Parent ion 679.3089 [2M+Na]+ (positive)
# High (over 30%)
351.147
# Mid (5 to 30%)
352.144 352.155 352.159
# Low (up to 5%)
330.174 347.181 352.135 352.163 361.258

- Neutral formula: C19H21FN2O2
- Assign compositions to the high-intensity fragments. 351.147 C19H21FN2NaO2+
- Instrument: Bruker timsTOF Pro 2
- CE: 20 eV
- Collision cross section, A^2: 258.5
